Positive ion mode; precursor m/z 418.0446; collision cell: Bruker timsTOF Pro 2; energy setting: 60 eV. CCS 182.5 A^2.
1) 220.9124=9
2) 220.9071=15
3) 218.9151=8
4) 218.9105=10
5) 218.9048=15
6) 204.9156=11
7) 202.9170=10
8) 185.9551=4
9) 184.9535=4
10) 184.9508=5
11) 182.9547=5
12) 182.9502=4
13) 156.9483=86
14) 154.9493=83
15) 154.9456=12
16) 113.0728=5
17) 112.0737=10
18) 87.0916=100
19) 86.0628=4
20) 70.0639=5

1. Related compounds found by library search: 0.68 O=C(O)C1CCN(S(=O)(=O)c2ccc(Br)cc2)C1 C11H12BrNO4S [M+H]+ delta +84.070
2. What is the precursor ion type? [M+H]+
3. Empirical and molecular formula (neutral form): C15H20BrN3O4S
4. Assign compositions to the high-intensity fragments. 218.9105 C6H4BrO2S+; 202.9170 C6H4BrOS+; 154.9493 C6H4Br+; 87.0916 C4H11N2+; 70.0639 C4H8N+
5. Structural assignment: c1(S(=O)(=O)NCCC(=O)N2CCN(C(C)=O)CC2)ccc(Br)cc1
